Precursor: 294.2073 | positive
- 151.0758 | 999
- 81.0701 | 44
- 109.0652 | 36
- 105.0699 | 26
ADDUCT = [M+H]+
FORMULA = C17H27NO3
FRAGMENTS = 151.0758 C9H11O2+, 109.0652 C7H9O+, 81.0701 C6H9+
SMILES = Cc1oc(C(C)C)cc1C(=O)N1CCC(O)CC(C)(C)C1
INSTRUMENT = Bruker timsTOF Pro 2
COLLISION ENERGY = 40 eV
CCS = 252.3
